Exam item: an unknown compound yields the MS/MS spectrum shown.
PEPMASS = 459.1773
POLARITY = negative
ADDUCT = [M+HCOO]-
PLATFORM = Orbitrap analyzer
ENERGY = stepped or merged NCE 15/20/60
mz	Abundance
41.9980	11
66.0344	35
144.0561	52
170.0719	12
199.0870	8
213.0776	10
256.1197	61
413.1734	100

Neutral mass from [M+HCOO]-: 459.1773 - 44.9982 = 414.1791 Da.
Of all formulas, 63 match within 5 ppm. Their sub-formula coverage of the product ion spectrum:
C15H26N8O4S -1.6 ppm, 100%
C20H26ClF3N4 -1.7 ppm, 100%
C23H30N2OS2 -2.1 ppm, 82%
C23H22N6O2 -3.2 ppm, 100%
Coverage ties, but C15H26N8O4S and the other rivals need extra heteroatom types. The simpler C23H22N6O2 is right (-3.2 ppm; RDBE 16).
Breaking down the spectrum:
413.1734 C23H21N6O2-, loss of formic acid from the adduct (CH2O2)
256.1197 C13H14N5O-, loss of C11H9NO3
213.0776 C11H9N4O-, loss of C13H14N2O3
199.0870 C12H11N2O-, loss of C12H12N4O3
144.0561 C8H6N3-, loss of C16H17N3O4
66.0344 C4H4N-, loss of C20H19N5O4
41.9980 CNO-, loss of C23H23N5O3; cyanate
Q: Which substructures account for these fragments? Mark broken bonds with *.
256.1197 *N1CCN(C(=O)c2cc(-c3ccncc3)n[nH]2)CC1
144.0561 *c1cc(-c2ccncc2)n[nH]1
Top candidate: 2-(1H-INDOL-3-YL)-1-{4-[5-(PYRIDIN-4-YL)-1H-PYRAZOLE-3-CARBONYL]PIPERAZIN-1-YL}ETHAN-1-ONE, C23H22N6O2, SMILES O=C(Cc1c[nH]c2ccccc12)N1CCN(C(=O)c2cc(-c3ccncc3)n[nH]2)CC1
